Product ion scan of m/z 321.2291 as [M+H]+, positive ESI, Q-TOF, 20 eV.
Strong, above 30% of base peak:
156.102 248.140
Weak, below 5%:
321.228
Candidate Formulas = C14H29FN4O3 (-1.7 ppm), C17H28N4O2 (+1.9 ppm), C10H25FN10O (+6.7 ppm); 12 CHNOPSFCl formulas within 10 ppm
Formula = C17H28N4O2
Fragments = 248.140 C13H18N3O2+; 156.102 C8H14NO2+
Neutral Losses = C4H11N (diethylamine) to 248.140
Smiles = CCN(CC)C(=O)CCC(=O)N1CCC(c2ccnn2C)CC1
